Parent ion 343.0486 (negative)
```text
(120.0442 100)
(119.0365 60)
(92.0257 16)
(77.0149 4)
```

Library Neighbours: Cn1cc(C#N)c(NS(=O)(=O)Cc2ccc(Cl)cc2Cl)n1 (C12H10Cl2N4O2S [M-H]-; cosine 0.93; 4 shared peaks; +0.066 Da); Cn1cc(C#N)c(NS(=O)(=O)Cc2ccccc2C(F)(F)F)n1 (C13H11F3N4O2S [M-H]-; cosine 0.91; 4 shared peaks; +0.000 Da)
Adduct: [M-H]-
Formula: C13H11F3N4O2S
Precursor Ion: C13H10F3N4O2S-
Fragments: 119.0365 C5H3N4-; 92.0257 C4H2N3-; 77.0149 C4HN2-
Rdbe: 9
Smiles: Cn1ncc(C#N)c1NS(=O)(=O)Cc1ccccc1C(F)(F)F
Instrument: Bruker timsTOF Pro 2
Collision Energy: 40 eV
Ccs: 165.8
